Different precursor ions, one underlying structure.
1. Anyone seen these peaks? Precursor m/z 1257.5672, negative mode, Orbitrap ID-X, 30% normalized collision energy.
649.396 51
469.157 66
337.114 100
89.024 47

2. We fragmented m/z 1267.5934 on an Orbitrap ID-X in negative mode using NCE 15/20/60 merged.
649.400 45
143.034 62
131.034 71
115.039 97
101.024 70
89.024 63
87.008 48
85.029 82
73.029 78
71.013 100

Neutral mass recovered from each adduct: 1222.5978 from 1257.5672 as [M+Cl]-, 1222.5952 from 1267.5934 as [M+HCOO]-.
Formula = C58H94O27
Fragments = from the [M+HCOO]- precursor, 131.034 C5H7O4-, 115.039 C5H7O3-, 85.029 C4H5O2-, 73.029 C3H5O2-, 71.013 C3H3O2-
Name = Polygalasaponin V
Smiles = CC1OC(OC2C(OC(=O)C34CCC(C)(C)CC3C3=CCC5C6(C)CC(O)C(OC7OC(CO)C(O)C(O)C7O)C(C)(CO)C6CCC5(C)C3(C)CC4)OC(CO)C(O)C2O)C(O)C(OC2OCC(O)(CO)C2O)C1OC1OCC(O)C(O)C1O
